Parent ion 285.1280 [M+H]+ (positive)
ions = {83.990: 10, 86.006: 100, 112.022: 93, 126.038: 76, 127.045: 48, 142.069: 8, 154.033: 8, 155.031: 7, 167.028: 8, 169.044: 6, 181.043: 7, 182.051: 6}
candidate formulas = C13H20N2O3S (+4.4 ppm), C13H20F4S (-5.1 ppm), C15H18F2O3 (-5.9 ppm), C14H13FN6 (+7.6 ppm); 31 CHNOPSFCl formulas within 10 ppm
formula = C13H20N2O3S
smiles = CC(C)(C)c1ncc(C(=O)NCC2(CO)COC2)s1
name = 2-tert-butyl-N-{[3-(hydroxymethyl)oxetan-3-yl]methyl}-1,3-thiazole-5-carboxamide
instrument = Bruker timsTOF Pro 2
collision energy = 60 eV
